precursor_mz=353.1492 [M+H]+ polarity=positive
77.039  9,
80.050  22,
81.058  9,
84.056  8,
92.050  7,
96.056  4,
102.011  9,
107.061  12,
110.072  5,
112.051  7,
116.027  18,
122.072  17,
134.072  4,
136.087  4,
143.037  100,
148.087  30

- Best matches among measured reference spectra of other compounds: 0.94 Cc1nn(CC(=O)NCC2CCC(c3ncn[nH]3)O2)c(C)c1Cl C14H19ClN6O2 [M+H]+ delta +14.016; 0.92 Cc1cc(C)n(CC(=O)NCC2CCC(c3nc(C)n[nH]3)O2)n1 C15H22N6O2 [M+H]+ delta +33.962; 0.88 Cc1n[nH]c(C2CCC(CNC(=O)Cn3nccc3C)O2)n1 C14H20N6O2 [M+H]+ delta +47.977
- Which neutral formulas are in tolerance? C15H21ClN6O2 (+1.3 ppm), C20H23ClF2O (+3.9 ppm), C12H24F4N2O3S (-7.0 ppm); 74 CHNOPSFCl formulas within 10 ppm
- Composition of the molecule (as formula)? C15H21ClN6O2
- Interpreted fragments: 148.087 C8H10N3+, 143.037 C6H8ClN2+, 122.072 C6H8N3+, 107.061 C6H7N2+, 80.050 C5H6N+
- In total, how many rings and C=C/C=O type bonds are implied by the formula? 8
- Connectivity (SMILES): Cc1n[nH]c(C2CCC(CNC(=O)Cn3nc(C)c(Cl)c3C)O2)n1
- Instrument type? Bruker timsTOF Pro 2
- Energy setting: 60 eV
- CCS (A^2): 186.1
